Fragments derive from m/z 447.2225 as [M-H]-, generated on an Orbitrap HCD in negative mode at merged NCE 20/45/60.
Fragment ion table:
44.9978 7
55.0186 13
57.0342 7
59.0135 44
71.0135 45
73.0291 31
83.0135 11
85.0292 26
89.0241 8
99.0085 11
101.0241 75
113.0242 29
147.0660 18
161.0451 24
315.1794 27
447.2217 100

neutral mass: 448.2308
candidate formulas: C21H36O10 (-2.4 ppm), C23H30F2N4O3 (+2.6 ppm), C19H29FN10S (+3.7 ppm); 72 CHNOPSFCl formulas within 5 ppm
formula: C21H36O10
precursor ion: C21H35O10-
fragments: 101.0241 C4H5O3-; 71.0135 C3H3O2-; 59.0135 C2H3O2-
diagnostic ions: 113.0242 = hexuronic-acid or hexose ring fragment, 59.0135 = acetate or sugar cross-ring ion
rdbe: 4
smiles: CC1(C)C2CCC(COC3OC(COC4OCC(O)(CO)C4O)C(O)C(O)C3O)C1C2
